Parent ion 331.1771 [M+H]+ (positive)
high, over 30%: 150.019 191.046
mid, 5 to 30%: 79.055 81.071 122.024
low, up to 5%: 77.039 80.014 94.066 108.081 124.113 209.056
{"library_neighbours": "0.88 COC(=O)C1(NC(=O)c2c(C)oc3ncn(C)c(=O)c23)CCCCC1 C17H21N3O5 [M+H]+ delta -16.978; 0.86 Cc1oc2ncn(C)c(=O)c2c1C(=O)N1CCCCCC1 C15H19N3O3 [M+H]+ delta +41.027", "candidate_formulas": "C14H23FN4O4 (-1.5 ppm), C16H30Cl2F2 (+1.7 ppm), C17H22N4O3 (+1.9 ppm), C11H24F2N4O5 (-5.0 ppm), C15H21F3N4O (+9.3 ppm); 38 CHNOPSFCl formulas within 10 ppm", "formula": "C17H22N4O3", "groups": "amide; tertiary amine; piperidine; furan; pyrimidine", "smiles": "Cc1oc2ncn(C)c(=O)c2c1C(=O)N1CCC12CCN(C)CC2", "instrument": "Bruker timsTOF Pro 2", "collision_energy": "60 eV", "ccs": "176.1"}
